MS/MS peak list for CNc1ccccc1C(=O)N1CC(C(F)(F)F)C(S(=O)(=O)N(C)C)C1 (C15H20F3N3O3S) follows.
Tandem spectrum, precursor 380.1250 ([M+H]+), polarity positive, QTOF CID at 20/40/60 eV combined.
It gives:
strong (>30%): 134.0607
medium (5-30%): 380.1259 116.0498 106.0654 91.0543 77.0386
weak (<5%): 79.0542
Ion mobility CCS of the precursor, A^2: 173.3
